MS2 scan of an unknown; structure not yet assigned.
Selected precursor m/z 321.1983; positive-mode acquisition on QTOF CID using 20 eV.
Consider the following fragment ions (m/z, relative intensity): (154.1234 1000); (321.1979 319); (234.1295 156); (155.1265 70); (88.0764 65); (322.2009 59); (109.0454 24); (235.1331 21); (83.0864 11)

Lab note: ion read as [M+H]+, so M = 321.1983 - 1.0073 = 320.1910 Da.
Formula: C18H25FN2O2, +3.2 ppm, RDBE 7 (one of 21 candidates at 10 ppm).
Annotated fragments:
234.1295 C14H17FNO+, loss of morpholine (C4H9NO)
154.1234 C9H16NO+, loss of C9H10FNO
88.0764 C4H10NO+, loss of C14H16FNO
Matched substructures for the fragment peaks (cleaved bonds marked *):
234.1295 *C1(CC(=O)NCc2ccc(F)cc2)CCCC1
154.1234 *C1(N2CCOCC2)CCCC1
88.0764 *N1CCOCC1
Correct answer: O=C(CC1(N2CCOCC2)CCCC1)NCc1ccc(F)cc1 with formula C18H25FN2O2
